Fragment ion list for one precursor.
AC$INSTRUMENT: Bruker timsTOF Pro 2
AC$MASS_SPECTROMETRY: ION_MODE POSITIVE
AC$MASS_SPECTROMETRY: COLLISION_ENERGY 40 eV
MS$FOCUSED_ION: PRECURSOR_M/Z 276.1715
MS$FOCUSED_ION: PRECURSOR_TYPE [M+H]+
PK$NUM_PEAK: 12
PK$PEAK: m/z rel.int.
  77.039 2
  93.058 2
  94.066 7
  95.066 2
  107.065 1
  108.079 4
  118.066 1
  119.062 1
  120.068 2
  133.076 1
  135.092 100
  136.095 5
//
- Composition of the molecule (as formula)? C15H21N3O2
- What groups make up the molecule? amide, pyrazole
- SMILES: Cn1ncc2c1CCCC2NC(=O)C1CC12CCOC2
- Name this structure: N-(1-methyl-4,5,6,7-tetrahydro-1H-indazol-4-yl)-5-oxaspiro[2.4]heptane-1-carboxamide
